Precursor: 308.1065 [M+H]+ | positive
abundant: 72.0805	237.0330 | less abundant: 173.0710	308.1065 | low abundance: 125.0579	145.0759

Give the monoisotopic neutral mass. 307.0991
Top-ranked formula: C14H17N3O3S
Formula, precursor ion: C14H18N3O3S+
Fragmentation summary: 237.0330 C10H9N2O3S+; 173.0710 C10H9N2O+; 72.0805 C4H10N+
From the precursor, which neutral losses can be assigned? C4H9N (pyrrolidine) to 237.0330
Rings/DBs: 8
Molecular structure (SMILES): O=S(=O)(NCc1ccc(-c2ccco2)nc1)N1CCCC1
Which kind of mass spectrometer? Orbitrap ID-X
Collision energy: NCE 30
